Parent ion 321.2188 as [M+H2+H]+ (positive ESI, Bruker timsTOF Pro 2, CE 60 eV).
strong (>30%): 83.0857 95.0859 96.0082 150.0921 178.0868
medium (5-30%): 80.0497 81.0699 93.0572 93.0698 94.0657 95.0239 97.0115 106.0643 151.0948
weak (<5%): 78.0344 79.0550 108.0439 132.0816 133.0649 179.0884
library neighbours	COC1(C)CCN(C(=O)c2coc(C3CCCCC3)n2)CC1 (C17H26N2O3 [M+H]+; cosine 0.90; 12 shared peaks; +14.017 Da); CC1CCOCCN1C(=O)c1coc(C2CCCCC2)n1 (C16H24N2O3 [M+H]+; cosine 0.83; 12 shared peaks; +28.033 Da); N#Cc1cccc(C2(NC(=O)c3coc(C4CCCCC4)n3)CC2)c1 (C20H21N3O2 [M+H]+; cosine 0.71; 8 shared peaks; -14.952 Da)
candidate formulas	C16H31O4P (-0.4 ppm), C18H26N2O3 (+4.8 ppm), C15H30N2O3S (-5.8 ppm), C15H27F5O (-7.3 ppm); 18 CHNOPSFCl formulas within 10 ppm
formula	C18H26N2O3
fragments	178.0868 C10H12NO2+, 150.0921 C9H12NO+, 96.0082 C4H2NO2+
smiles	C1CCC(C2CCCO2)N1C(=O)c1coc(C2CCCCC2)n1
name	2-cyclohexyl-4-[2-(oxolan-2-yl)pyrrolidine-1-carbonyl]-1,3-oxazole
